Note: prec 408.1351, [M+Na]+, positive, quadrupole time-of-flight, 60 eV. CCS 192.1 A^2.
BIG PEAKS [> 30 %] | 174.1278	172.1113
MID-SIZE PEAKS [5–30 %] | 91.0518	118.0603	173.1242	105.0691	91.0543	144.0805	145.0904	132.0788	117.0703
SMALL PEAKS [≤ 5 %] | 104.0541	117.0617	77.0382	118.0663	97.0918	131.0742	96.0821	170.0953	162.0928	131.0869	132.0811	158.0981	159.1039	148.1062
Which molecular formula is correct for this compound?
C20H23N3O3S
Tentative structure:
CC(NS(=O)(=O)Cc1noc2ccccc12)c1cccc(N2CCCC2)c1
